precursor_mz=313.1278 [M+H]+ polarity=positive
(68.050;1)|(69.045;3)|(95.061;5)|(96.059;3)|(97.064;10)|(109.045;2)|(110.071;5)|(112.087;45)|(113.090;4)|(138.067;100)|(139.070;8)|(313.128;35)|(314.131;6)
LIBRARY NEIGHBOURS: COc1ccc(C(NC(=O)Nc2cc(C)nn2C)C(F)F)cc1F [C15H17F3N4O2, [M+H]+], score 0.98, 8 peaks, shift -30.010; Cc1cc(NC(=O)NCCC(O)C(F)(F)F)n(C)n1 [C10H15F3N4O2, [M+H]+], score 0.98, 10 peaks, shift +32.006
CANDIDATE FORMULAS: C9H21FN6OS2 (+0.9 ppm), C15H20O7 (-1.2 ppm), C14H15F3N4O (+2.3 ppm), C14H18F2N4S (-4.8 ppm); 42 CHNOPSFCl formulas within 10 ppm
FORMULA: C14H15F3N4O
GROUPS: urea, benzene ring, pyrazole, trifluoromethyl
SMILES: Cc1cc(NC(=O)NC(c2ccccc2)C(F)(F)F)n(C)n1
INSTRUMENT: Bruker timsTOF Pro 2
COLLISION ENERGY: stepped 20/40/60 eV
CCS: 171.9
